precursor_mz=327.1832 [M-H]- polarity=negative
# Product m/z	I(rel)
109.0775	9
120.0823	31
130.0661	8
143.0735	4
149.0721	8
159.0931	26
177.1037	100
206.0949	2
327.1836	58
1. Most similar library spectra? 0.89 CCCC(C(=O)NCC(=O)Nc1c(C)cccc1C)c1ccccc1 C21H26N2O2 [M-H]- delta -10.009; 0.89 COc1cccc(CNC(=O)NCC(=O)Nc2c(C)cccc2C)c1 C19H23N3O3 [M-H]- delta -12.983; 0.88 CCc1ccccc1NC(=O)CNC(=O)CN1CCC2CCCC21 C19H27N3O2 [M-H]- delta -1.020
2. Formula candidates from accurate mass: C18H24N4O2 (+1.7 ppm), C13H25ClN8 (+4.3 ppm), C12H26F2N4O4 (-5.3 ppm), C13H30FN2O4P (-6.8 ppm), C14H30ClFN2O3 (-7.4 ppm); 30 CHNOPSFCl formulas within 10 ppm
3. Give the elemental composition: C18H24N4O2
4. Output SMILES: Cc1cccc(C)c1NC(=O)CNC(=O)Cn1ccnc1C(C)C
5. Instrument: Bruker timsTOF Pro 2
6. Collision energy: 20/40/60 eV combined
7. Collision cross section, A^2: 183.6
